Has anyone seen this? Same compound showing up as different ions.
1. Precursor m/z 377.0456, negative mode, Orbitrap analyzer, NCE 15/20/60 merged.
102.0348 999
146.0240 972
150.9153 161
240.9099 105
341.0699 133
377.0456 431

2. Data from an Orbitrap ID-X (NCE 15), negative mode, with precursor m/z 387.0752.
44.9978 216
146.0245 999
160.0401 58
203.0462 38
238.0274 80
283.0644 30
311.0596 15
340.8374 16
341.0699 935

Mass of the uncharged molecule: 342.0762 from 377.0456 as [M+Cl]-; 342.0770 from 387.0752 as [M+HCOO]-.
Formula: C18H15ClN2O3
Fragments: from the [M+Cl]- precursor, 341.0699 C18H14ClN2O3-; 146.0240 C8H4NO2-; 102.0348 C7H4N-
Smiles: O=C(COC(=O)c1ccc(C#N)cc1)NCCc1ccc(Cl)cc1
